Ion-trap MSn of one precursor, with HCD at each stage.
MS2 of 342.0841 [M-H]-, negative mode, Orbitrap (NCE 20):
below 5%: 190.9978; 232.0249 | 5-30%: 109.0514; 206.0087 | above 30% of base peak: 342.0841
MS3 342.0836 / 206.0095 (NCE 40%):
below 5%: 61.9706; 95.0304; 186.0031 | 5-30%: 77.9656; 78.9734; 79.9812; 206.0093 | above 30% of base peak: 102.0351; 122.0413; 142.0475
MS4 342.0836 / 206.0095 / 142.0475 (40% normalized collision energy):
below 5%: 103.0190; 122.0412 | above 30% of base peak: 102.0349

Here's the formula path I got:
C13H14F2N5O2S-, minus C6H8N4 gives C7H6F2NO2S-
FORMULA	C13H15F2N5O2S
SMILES	c1n[nH]c(N2CCN(S(=O)(=O)c3cccc(C(F)F)c3)CC2)n1
